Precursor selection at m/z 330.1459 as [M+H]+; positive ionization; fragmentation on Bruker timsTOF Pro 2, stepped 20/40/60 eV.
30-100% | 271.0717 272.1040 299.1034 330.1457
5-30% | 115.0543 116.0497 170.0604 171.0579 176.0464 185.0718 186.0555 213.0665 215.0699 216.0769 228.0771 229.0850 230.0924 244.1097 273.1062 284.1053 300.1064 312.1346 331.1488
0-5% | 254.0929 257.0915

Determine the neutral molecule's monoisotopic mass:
329.1376
Which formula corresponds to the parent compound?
C17H19N3O4
Neutral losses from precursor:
H2O (water) to 312.1346
What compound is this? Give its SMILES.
Cc1cc(-c2cc(C(=O)NCCCO)c3c(C)noc3n2)c(C)o1
